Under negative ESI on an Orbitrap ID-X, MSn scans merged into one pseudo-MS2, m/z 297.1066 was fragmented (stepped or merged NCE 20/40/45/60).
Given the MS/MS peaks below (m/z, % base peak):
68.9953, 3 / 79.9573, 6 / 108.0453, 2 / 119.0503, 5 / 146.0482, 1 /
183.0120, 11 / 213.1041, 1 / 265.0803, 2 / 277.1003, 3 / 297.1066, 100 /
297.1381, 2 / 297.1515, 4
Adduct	[M-H]-
Formula	C11H17F3N2O4
Smiles	COC1(C(=O)O)CCN(C(=O)N(C)CC(F)(F)F)CC1
